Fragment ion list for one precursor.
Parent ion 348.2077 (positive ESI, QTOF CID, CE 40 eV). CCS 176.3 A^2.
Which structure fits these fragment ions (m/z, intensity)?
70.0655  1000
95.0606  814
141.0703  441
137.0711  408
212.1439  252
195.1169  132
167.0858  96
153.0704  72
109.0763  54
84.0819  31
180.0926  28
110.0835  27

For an [M+H]+ ion, the uncharged species has mass 348.2077 - 1.0073 = 347.2004 Da.
Candidates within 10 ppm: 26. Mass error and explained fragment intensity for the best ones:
C19H26FN3O2 -1.4 ppm, 99%
C22H25N3O +1.9 ppm, 99%
C19H29N3OS -7.8 ppm, 99%
Tied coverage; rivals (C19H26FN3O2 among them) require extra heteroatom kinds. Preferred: C22H25N3O, +1.9 ppm, RDBE 12.
The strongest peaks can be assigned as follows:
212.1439 C15H18N+, loss of C7H8N2O
141.0703 C11H9+, loss of C11H17N3O
137.0711 C7H9N2O+, loss of C15H17N
95.0606 C5H7N2+, loss of C17H19NO
70.0655 C4H8N+, loss of C18H18N2O; pyrrolinium (proline/pyrrolidine immonium)
Fragments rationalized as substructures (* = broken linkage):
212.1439 *N1CCCC1Cc1cccc2ccccc12
141.0703 *Cc1cccc2ccccc12
137.0711 *C(=O)CCc1cnn(C)c1
95.0606 *Cc1cnn(C)c1
Final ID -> Cn1cc(CCC(=O)N2CCCC2Cc2cccc3ccccc23)cn1 | C22H25N3O
